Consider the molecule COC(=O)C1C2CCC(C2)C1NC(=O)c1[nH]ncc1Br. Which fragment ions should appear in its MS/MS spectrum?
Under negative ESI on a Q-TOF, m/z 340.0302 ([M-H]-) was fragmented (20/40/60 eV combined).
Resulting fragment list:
78.919 : 28 = Br- / 117.930 : 15 / 144.941 : 66 = C3H2BrN2- / 169.936 : 7 = C4HBrN3- / 187.947 : 23 = C4H3BrN3O- / 308.004 : 39 = C12H11BrN3O2- / 340.030 : 100 = C13H15BrN3O3-
Ion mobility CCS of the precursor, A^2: 170.5
